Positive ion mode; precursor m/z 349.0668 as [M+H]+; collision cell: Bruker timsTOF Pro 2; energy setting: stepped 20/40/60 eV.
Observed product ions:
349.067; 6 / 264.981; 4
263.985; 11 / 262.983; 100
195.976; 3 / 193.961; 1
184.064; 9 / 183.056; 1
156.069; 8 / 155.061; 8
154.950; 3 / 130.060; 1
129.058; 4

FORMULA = C15H17BrN4O
FRAGMENTS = 262.983 C11H8BrN2O+; 184.064 C11H8N2O+; 156.069 C10H8N2+
GROUPS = amide; secondary amine; benzene ring; piperazine; pyrazole; aryl bromide
SMILES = Cc1c(C(=O)N2CCNCC2)cnn1-c1cccc(Br)c1
